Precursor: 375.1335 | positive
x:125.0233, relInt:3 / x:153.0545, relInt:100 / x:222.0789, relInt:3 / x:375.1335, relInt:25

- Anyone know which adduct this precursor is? [M+H]+
- Molecular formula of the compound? C22H18N2O4
- Peak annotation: 222.0789 C14H10N2O+, 153.0545 C8H9O3+, 125.0233 C6H5O3+
- Double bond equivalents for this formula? 15
- Substructures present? ester; benzene ring; furan
- SMILES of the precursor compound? CCOC(=O)c1ccc(COc2ccc(-c3cnc4ccccc4n3)cc2)o1
- MS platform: Orbitrap ID-X
- Collision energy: NCE 20%
